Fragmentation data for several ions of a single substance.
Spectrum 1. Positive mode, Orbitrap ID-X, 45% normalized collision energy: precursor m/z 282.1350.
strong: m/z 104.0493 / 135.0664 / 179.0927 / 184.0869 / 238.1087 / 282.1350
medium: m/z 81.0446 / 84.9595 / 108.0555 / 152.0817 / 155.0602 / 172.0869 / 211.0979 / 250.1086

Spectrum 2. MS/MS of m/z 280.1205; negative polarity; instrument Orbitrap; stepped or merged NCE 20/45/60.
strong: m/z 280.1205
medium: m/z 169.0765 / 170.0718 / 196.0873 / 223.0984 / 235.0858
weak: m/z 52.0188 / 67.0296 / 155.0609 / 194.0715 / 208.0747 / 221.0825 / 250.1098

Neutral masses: 281.1277 from 282.1350 as [M+H]+; 281.1278 from 280.1205 as [M-H]-.
Formula: C15H15N5O
Fragments: from the [M-H]- precursor, 170.0718 C10H8N3-, 67.0296 C3H3N2-
Smiles: OCCn1cc(Nc2ccnc(-c3ccccc3)n2)cn1
